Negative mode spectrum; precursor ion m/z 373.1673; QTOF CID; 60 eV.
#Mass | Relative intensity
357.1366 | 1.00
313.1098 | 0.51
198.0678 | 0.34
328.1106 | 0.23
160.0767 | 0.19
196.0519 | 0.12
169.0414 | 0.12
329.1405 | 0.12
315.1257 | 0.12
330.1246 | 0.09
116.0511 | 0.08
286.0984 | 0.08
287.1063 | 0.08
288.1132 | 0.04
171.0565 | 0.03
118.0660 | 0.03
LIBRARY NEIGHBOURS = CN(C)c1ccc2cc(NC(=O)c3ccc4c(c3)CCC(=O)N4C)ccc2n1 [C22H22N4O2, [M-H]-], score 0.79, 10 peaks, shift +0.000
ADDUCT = [M-H]-
FORMULA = C22H22N4O2
FRAGMENTS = 357.1366 C21H17N4O2-; 313.1098 C19H13N4O-; 198.0678 C11H8N3O-
SMILES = c1cc(N(C)C)nc2ccc(NC(=O)c3ccc4c(c3)CCN4C(C)=O)cc12
